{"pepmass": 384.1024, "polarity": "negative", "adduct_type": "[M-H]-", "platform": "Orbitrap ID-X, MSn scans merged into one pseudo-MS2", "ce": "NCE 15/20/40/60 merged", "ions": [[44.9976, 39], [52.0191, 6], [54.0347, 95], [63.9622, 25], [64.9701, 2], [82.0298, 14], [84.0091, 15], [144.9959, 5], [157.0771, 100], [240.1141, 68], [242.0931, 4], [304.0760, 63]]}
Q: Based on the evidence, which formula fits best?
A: C19H19N3O4S
Q: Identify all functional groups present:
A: amide; sulfone; benzene ring; furan; pyrazole
Q: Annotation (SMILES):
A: N1(C(=O)c2cc(-c3ccccc3)nn2C)CC(S(=O)(=O)Cc2ccco2)C1
